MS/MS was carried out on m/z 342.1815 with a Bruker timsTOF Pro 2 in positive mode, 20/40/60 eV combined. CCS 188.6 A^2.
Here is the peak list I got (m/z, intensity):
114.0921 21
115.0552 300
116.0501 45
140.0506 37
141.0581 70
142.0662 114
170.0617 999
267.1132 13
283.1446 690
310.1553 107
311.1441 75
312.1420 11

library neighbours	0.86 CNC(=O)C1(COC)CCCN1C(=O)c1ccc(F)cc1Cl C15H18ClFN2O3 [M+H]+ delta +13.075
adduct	[M+H]+
neutral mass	341.1739
formula	C19H23N3O3
fragments	310.1553 C18H20N3O2+; 283.1446 C17H19N2O2+; 170.0617 C11H8NO+; 142.0662 C10H8N+; 115.0552 C9H7+
smiles	C1CCC(COC)(C(=O)NC)N1C(=O)c1ccc(C2(C#N)CC2)cc1
